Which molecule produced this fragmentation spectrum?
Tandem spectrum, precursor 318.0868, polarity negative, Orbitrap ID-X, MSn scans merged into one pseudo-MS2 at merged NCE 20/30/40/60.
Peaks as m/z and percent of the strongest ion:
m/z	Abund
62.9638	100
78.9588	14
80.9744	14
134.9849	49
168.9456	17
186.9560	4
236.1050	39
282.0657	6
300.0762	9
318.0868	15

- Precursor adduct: [M-H]-
- Mass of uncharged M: 319.0950
- Determine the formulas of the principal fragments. 300.0762 C9H20NO6P2-, 282.0657 C9H18NO5P2-, 236.1050 C9H19NO4P-, 168.9456 C2H3O5P2-, 134.9849 C3H4O4P-, 80.9744 H2O3P-, 78.9588 O3P-, 62.9638 O2P-
- What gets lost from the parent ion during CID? H2O (water) to 300.0762, H4O2 (two waters) to 282.0657
- Formula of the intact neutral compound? C9H23NO7P2
- What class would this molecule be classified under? Organic phosphonic acids and derivatives / Bisphosphonates
- Which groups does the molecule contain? alcohol; tertiary amine
- Propose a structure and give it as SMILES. CCCCCN(C)CCC(O)(P(=O)(O)O)P(=O)(O)O
- What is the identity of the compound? Ibandronic Acid
